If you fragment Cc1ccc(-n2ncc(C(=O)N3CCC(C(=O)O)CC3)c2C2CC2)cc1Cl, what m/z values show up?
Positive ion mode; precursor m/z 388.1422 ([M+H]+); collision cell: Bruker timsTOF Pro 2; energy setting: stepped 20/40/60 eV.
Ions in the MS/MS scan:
388.144 [83] <C20H23ClN3O3+> | 259.064 [100] <C14H12ClN2O+> | 243.033 [6] <C13H8ClN2O+> | 232.068 [3] | 231.069 [19] <C13H12ClN2+> | 230.061 [4] | 229.054 [3] <C13H10ClN2+> | 224.095 [3] | 223.087 [3] <C14H11N2O+> | 216.046 [4] | 209.072 [4] | 204.059 [3] | 196.100 [14] <C13H12N2+> | 195.093 [14] | 192.058 [7] | 181.077 [3] | 169.088 [5] | 168.080 [4] | 125.016 [3] <C7H6Cl+>
